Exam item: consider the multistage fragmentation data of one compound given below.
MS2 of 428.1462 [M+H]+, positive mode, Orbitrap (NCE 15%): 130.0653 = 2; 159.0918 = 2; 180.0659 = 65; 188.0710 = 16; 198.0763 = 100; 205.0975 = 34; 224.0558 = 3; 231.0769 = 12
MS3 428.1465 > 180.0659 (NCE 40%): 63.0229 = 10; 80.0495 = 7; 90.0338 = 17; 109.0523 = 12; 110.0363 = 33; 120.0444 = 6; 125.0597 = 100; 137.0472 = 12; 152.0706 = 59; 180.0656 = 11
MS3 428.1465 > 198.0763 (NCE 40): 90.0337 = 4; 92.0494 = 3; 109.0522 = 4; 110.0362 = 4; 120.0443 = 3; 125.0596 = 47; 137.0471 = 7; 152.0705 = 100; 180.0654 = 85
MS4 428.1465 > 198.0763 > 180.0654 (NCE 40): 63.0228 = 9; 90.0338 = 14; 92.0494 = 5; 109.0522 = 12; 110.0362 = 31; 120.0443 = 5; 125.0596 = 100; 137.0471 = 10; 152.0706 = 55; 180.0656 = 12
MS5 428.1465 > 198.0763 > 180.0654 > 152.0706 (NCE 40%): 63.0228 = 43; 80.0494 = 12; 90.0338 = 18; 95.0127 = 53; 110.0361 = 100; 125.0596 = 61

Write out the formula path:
C21H22N3O7+ -(C12H12N2O4)-> C9H10NO3+
C21H22N3O7+ -(C12H10N2O3)-> C9H12NO4+ -(H2O)-> C9H10NO3+ -(CO)-> C8H10NO2+
Suggest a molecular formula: C21H21N3O7. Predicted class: Organic acids and derivatives > Carboxylic acids and derivatives. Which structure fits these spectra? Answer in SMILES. COc1cc(NC(=O)NC(Cc2c[nH]c3ccccc23)C(=O)O)c(C(=O)O)cc1OC.
